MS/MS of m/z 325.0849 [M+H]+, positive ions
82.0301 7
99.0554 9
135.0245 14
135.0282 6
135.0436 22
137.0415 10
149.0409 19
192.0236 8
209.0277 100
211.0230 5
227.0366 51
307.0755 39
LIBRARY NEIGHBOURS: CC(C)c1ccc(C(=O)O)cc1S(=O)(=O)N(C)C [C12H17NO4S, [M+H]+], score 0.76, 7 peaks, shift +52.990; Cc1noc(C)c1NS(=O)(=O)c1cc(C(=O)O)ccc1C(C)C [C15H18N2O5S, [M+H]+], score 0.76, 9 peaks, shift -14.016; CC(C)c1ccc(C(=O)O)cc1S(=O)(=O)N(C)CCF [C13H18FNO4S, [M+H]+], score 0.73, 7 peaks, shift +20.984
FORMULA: C14H16N2O5S
NEUTRAL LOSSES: H2O (water) to 307.0755
SMILES: Cc1oncc1NS(=O)(=O)c1cc(C(=O)O)ccc1C(C)C
INSTRUMENT: Bruker timsTOF Pro 2
COLLISION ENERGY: 20 eV
CCS: 174.7
